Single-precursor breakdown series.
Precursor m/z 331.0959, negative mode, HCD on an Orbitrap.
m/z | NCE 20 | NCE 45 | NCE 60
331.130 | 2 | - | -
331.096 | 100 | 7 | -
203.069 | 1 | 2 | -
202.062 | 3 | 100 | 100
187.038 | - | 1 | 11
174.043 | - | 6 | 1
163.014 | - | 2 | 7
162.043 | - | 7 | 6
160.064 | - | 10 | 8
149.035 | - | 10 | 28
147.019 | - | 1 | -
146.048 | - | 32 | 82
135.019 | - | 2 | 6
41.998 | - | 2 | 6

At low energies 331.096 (C16H16ClN4O2-) dominates the spectrum; 202.062 (C10H8N3O2-) does so at high energies.
Question: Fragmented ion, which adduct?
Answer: [M-H]-
Question: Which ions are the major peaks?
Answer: 202.062 C10H8N3O2-
Question: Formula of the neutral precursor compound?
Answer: C16H17ClN4O2
Question: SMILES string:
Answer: c1c(C(=O)N(C)Cc2cc(Cl)cn2C)ccc2[nH]c(=O)n(C)c12
